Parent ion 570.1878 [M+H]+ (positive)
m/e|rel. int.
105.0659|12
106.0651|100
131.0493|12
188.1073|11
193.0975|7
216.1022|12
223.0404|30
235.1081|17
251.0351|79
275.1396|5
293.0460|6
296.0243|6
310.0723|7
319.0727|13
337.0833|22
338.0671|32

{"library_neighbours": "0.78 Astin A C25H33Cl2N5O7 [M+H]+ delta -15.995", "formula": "C25H33Cl2N5O6", "rdbe": "11", "name": "actinc", "smiles": "CCC1NC(=O)C2C(Cl)C(Cl)CN2C(=O)C(CC)NC(=O)CC(c2ccccc2)NC(=O)C(CO)NC1=O", "reported_from": "Aster tataricus", "instrument": "Orbitrap ID-X", "collision_energy": "30% (normalized)"}
